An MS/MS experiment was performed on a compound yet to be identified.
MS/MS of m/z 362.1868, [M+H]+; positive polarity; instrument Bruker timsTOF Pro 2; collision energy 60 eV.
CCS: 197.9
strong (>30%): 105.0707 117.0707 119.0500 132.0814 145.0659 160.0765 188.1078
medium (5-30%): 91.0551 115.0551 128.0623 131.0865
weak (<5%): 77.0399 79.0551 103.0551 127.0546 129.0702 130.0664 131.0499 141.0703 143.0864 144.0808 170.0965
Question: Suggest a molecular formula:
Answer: C22H23N3O2
Question: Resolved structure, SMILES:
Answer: CCc1ccc(-c2noc(CN3CCC4(C3)OCc3ccccc34)n2)cc1
